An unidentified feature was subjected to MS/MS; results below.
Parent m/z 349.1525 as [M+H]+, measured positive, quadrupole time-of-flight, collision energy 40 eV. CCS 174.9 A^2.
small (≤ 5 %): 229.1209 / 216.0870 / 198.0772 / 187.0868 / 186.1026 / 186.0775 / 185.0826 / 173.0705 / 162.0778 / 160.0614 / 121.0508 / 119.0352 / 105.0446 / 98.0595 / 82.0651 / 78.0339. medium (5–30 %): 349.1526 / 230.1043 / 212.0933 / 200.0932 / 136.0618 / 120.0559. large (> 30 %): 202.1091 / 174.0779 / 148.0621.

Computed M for [M+H]+: 349.1525 - 1.0073 = 348.1452
Mass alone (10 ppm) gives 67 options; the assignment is C17H16N8O, error +1.5 ppm, RDBE 14.
Key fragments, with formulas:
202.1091 C10H12N5+, loss of C7H5N3O
200.0932 C10H10N5+, loss of C7H7N3O
185.0826 C10H9N4+, loss of C7H8N4O
174.0779 C8H8N5+, loss of C9H9N3O
148.0621 C6H6N5+, loss of C11H11N3O
136.0618 C5H6N5+, loss of C12H11N3O; protonated adenine
120.0559 C6H6N3+, loss of C11H11N5O
Substructure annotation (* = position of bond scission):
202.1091 *C1CCN(c2ncnc3nc[nH]c23)CC1
200.0932 *C1CCN(c2ncnc3nc[nH]c23)CC1
136.0618 *N(*)c1ncnc2nc[nH]c12
These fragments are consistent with 6-{4-[3-(pyridin-2-yl)-1,2,4-oxadiazol-5-yl]piperidin-1-yl}-7H-purine, C17H16N8O (c1ccc(-c2noc(C3CCN(c4ncnc5nc[nH]c45)CC3)n2)nc1).
Similar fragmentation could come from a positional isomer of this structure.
